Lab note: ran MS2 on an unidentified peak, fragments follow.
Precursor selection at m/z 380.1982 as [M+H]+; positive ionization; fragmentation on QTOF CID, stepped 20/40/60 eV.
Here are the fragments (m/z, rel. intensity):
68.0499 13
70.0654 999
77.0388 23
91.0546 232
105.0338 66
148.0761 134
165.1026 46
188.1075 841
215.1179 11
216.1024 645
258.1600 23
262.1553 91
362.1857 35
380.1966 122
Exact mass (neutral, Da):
379.1896
Q: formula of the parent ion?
C22H26N3O3+
Formula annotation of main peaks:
216.1024 C13H14NO2+; 188.1075 C12H14NO+; 70.0654 C4H8N+
Give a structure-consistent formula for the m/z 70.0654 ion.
C4H8N+
To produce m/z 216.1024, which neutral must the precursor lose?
C9H12N2O
What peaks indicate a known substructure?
105.0338 = benzoyl, 91.0546 = benzyl/tropylium, 77.0388 = phenyl, 70.0654 = pyrrolinium (proline/pyrrolidine immonium)
Determine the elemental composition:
C22H25N3O3
RDB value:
12
What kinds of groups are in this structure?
amide; benzene ring; pyrrolidine
Annotation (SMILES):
O=C(NCCNC(=O)C1CCCN1C(=O)Cc1ccccc1)c1ccccc1
